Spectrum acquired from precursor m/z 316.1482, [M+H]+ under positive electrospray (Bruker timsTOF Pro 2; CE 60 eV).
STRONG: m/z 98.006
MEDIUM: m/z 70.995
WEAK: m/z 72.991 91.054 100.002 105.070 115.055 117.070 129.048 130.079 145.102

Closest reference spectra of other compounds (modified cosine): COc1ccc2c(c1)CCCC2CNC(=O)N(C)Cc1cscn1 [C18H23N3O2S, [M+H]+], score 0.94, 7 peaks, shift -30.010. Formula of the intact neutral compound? C17H21N3OS. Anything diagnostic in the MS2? 91.054 = benzyl/tropylium. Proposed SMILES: CN(Cc1cscn1)C(=O)NCC1CCCc2ccccc21.
